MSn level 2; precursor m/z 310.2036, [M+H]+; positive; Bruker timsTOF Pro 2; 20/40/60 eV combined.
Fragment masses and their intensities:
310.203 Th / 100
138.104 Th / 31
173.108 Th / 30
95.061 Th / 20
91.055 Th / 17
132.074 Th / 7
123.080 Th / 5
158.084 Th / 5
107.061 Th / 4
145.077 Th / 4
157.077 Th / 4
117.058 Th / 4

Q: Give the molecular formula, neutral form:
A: C18H23N5
Q: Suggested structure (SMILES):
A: c1(C(C)C)nccc(N2C3C=C(c4ccnn4C)CC2CC3)n1
